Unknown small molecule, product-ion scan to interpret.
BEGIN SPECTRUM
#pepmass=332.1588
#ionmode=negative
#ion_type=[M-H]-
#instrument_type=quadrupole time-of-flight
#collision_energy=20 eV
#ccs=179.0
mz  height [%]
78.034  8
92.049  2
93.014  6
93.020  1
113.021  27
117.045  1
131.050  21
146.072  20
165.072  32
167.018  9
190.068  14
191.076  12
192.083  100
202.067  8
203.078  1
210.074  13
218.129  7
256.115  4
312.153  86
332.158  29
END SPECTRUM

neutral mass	333.1653
neutral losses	FH (hydrogen fluoride) to 312.153
formula	C18H21F2N3O
groups	urea, benzene ring, pyridine, aryl fluoride
name	1-[1-(2,4-difluorophenyl)-2-methylpropyl]-3-methyl-3-[(pyridin-4-yl)methyl]urea
smiles	CC(C)C(NC(=O)N(C)Cc1ccncc1)c1ccc(F)cc1F
